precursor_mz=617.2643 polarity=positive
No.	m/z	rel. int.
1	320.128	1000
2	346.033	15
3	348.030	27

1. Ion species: [2M+Na]+
2. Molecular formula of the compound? C15H20FNO4
3. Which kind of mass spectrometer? Bruker timsTOF Pro 2
4. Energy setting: stepped 20/40/60 eV
5. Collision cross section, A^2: 236.1
